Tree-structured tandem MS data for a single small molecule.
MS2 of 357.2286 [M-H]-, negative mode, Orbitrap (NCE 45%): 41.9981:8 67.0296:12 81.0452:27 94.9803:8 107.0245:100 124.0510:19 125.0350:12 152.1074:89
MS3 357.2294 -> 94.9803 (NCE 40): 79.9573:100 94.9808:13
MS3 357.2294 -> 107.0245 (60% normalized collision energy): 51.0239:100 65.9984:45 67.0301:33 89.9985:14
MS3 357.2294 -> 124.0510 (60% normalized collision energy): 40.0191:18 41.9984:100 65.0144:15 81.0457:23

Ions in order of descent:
C20H29N4O2- -(C15H26N2O)-> C5H3N2O-
C20H29N4O2- -(C15H23NO)-> C5H6N3O-
{"formula": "C20H30N4O2", "smiles": "CN(C(=O)C1CC2(CCC2)C1)C1CCCN(C(=O)Cc2ccn[nH]2)CC1"}
